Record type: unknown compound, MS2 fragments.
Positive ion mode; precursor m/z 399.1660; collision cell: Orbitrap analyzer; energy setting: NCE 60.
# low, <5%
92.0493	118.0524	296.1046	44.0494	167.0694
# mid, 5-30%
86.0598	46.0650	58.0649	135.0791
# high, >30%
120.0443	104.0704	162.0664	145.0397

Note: [M+H]+ assumed; M = 399.1660 - 1.0073 = 398.1587 Da.
At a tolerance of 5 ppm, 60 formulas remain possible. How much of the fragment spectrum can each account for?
C20H22N4O5 -0.7 ppm, 100%
C15H23ClN8O3 +1.4 ppm, 100%
C14H23N8O4P +1.8 ppm, 100%
Fragment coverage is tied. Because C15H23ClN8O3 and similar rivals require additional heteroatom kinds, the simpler C20H22N4O5 is chosen (-0.7 ppm; RDBE 12).
Consistent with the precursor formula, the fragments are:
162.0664 C8H8N3O+, loss of C12H15NO4
145.0397 C8H5N2O+, loss of C12H18N2O4
135.0791 C7H9N3+, loss of C13H14NO5
104.0704 C4H10NO2+, loss of C16H13N3O3
86.0598 C4H8NO+, loss of C16H15N3O4
58.0649 C3H8N+, loss of C17H15N3O5
46.0650 C2H8N+, loss of C18H15N3O5
The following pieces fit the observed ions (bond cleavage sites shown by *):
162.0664 *C(=O)c1ccc(N=C(N)N)cc1
135.0791 *c1ccc(N=C(N)N)cc1
104.0704 *OCC(=O)N(C)C
86.0598 *CC(=O)N(C)C
Identified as Camostat Mesilate (C20H22N4O5); SMILES: CN(C)C(=O)COC(=O)Cc1ccc(OC(=O)c2ccc(N=C(N)N)cc2)cc1
To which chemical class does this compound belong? Depsides and depsidones
